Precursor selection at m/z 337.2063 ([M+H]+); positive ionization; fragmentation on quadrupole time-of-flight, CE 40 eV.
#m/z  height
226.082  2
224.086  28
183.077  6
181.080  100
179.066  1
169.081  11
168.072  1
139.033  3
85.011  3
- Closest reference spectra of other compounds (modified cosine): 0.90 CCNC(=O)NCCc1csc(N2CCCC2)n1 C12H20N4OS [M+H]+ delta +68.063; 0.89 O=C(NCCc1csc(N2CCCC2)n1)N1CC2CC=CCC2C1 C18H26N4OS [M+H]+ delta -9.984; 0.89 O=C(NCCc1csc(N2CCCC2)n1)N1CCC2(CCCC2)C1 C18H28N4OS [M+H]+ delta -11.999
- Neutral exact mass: 336.1984
- Formulas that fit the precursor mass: C17H28N4OS (+1.9 ppm), C15H33N2O2PS (-3.0 ppm), C16H33ClN2OS (-3.5 ppm); 24 CHNOPSFCl formulas within 10 ppm
- Empirical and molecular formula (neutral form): C17H28N4OS
- Formula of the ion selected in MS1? C17H29N4OS+
- Assign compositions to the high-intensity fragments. 224.086 C10H14N3OS+, 181.080 C9H13N2S+, 169.081 C8H13N2S+
- How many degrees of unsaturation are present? 6
- Detected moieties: urea, pyrrolidine, thiazole
- Structure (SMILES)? CC1CCCC(NC(=O)NCCc2csc(N3CCCC3)n2)C1
- Proposed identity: 1-(3-methylcyclohexyl)-3-{2-[2-(pyrrolidin-1-yl)-1,3-thiazol-4-yl]ethyl}urea
